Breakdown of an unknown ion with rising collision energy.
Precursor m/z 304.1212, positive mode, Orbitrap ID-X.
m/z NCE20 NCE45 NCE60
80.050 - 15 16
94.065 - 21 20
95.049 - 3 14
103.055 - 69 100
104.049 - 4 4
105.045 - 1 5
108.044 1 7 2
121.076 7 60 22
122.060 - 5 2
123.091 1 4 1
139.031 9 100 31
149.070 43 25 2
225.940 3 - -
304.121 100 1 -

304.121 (C16H19ClN3O+) dominates at low energy and 103.055 (C8H7+) at high energy.
Adduct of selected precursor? [M+H]+. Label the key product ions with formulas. 149.070 C8H9N2O+; 139.031 C8H8Cl+; 121.076 C7H9N2+; 103.055 C8H7+; 95.049 C6H7O+; 94.065 C6H8N+; 80.050 C5H6N+. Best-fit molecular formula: C16H18ClN3O. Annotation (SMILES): Cn1cc(C2CC2C(=O)NCCc2ccc(Cl)cc2)cn1.
